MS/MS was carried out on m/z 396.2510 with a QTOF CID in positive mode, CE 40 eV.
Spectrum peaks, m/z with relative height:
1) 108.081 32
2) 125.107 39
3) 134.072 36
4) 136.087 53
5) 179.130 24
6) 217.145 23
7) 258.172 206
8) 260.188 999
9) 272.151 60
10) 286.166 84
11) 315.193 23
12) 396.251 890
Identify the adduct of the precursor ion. [M+H]+. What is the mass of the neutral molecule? 395.2434. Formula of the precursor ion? C21H30N7O+. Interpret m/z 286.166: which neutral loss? C6H10N2. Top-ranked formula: C21H29N7O. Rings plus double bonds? 11. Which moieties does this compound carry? tertiary amine, nitrile, urea, pyrrolidine. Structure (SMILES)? CN1CC2CN(c3cc4c(nn3)CCN(C(=O)NCC3(CC#N)CC3)C4)CC2C1.
